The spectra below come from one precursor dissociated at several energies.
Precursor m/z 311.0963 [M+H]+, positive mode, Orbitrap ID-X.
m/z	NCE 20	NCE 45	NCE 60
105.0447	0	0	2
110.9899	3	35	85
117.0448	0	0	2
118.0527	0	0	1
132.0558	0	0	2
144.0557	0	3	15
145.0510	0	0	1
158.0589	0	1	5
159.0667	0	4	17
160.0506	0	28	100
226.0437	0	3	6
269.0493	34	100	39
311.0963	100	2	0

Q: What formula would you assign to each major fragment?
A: 269.0493 C13H9N4OS+; 159.0667 C8H7N4+
Q: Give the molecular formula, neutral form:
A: C16H14N4OS
Q: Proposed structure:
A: CC(C)n1cnc2ccc(-c3noc(-c4cccs4)n3)cc21
Q: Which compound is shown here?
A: 1-(PROPAN-2-YL)-6-[5-(THIOPHEN-2-YL)-1,2,4-OXADIAZOL-3-YL]-1H-1,3-BENZODIAZOLE
